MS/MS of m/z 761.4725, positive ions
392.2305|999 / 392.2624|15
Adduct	[2M+Na]+
Formula	C22H31N3O2
Precursor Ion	C44H62N6NaO4+
Fragments	392.2305 C22H31N3NaO2+
Instrument	Bruker timsTOF Pro 2
Collision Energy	40 eV
Ccs	280.7
